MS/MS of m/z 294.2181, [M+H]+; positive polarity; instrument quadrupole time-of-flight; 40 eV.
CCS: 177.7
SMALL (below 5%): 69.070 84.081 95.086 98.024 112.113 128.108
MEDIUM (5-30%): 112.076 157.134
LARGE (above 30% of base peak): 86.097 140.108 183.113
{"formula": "C16H27N3O2", "smiles": "O=C(NCCC(=O)N1CCCCC1)NCCC1=CCCC1"}
